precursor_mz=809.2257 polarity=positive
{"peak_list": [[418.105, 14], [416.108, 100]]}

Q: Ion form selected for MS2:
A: [2M+Na]+
Q: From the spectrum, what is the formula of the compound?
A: C18H23N3O3S2
Q: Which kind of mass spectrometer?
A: Bruker timsTOF Pro 2
Q: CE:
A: 20 eV
Q: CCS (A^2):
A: 268.0
